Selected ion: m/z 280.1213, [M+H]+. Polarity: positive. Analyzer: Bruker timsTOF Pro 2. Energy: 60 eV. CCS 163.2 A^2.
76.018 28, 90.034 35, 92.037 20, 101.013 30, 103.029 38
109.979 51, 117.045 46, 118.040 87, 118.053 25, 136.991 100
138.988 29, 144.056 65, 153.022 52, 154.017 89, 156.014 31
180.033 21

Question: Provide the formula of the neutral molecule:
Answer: C14H18ClN3O
Question: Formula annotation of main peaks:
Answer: 154.017 C6H5ClN3+; 153.022 C7H6ClN2+; 144.056 C8H6N3+; 136.991 C6H2ClN2+; 118.040 C6H4N3+
Question: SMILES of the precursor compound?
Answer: CC(C)CC1COCCN1c1ncc(C#N)cc1Cl
